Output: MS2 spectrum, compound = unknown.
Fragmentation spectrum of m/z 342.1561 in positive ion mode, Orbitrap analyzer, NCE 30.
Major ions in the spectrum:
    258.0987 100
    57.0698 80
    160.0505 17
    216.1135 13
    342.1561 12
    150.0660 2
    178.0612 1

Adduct [M+H]+ -> M = 342.1561 - 1.0073 = 341.1488 Da
22 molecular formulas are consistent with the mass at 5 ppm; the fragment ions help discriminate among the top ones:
C17H19N5O3 +0.1 ppm, 100%
C12H20ClN9O +2.6 ppm, 100%
C11H20N9O2P +3.1 ppm, 100%
C12H28ClN5S2 +4.0 ppm, 99%
Equal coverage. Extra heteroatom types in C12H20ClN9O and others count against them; C17H19N5O3 stands (+0.1 ppm, RDBE 11).
Major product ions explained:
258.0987 C12H12N5O2+, loss of C5H8O
216.1135 C12H14N3O+, loss of C5H6N2O2
160.0505 C8H6N3O+, loss of C9H14N2O2
57.0698 C4H9+, loss of C13H11N5O3; butyl cation
Fragmentation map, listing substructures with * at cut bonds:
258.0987 *Nc1cc(-c2ccco2)nn1-c1nc(=O)cc(C)[nH]1
57.0698 *C(C)(C)C
Compound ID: N-(3-(furan-2-yl)-1-(4-methyl-6-oxo-1,6-dihydropyrimidin-2-yl)-1H-pyrazol-5-yl)pivalamide; molecular formula C17H19N5O3; SMILES Cc1cc(=O)nc(-n2nc(-c3ccco3)cc2NC(=O)C(C)(C)C)[nH]1
